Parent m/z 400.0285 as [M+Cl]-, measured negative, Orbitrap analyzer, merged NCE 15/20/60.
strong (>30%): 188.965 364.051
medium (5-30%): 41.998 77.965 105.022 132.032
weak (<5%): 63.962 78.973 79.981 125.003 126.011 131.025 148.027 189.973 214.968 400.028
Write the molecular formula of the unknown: C16H16ClN3O3S. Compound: Indapamide. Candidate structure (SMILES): c1cc(Cl)c(S(N)(=O)=O)cc1C(=O)NN1c2ccccc2CC1C.
